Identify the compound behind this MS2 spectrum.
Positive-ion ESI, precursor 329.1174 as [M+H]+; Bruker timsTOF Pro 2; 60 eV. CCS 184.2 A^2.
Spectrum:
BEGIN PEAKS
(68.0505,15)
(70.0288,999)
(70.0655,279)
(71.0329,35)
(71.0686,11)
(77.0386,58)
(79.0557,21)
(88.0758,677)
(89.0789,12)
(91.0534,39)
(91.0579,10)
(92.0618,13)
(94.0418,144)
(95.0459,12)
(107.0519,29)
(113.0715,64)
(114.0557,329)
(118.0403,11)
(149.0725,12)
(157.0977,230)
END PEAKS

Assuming [M+H]+, what neutral mass results? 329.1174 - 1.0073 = 328.1101 Da.
formula_candidates=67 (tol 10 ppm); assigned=C14H20N2O5S; error=+2.5 ppm; rdbe=6
So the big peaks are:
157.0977 C7H13N2O2+, loss of C7H8O3S
114.0557 C5H8NO2+, loss of C9H13NO3S
113.0715 C5H9N2O+, loss of C9H12O4S
94.0418 C6H6O+, loss of C8H15N2O4S
88.0758 C4H10NO+, loss of C10H11NO4S
70.0655 C4H8N+, loss of C10H13NO5S
70.0288 C3H4NO+, loss of C11H17NO4S
Annotated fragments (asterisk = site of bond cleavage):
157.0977 *CCNC(=O)N1CCOCC1
114.0557 *C(=O)N1CCOCC1
94.0418 *Oc1ccc(*)cc1
88.0758 *N1CCOCC1
Result: N-[2-(4-methanesulfonylphenoxy)ethyl]morpholine-4-carboxamide | C14H20N2O5S | CS(=O)(=O)c1ccc(OCCNC(=O)N2CCOCC2)cc1
